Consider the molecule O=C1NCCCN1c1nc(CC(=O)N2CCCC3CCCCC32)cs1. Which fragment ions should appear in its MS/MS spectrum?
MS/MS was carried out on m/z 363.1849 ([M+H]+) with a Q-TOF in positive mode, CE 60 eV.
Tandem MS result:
strong (>30%): 81.0701 124.0875 140.1443 168.0598 196.0549
medium (5-30%): 67.0544 79.0543 95.0865 123.0796 123.1170 140.0286 153.0491
CCS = 191.1
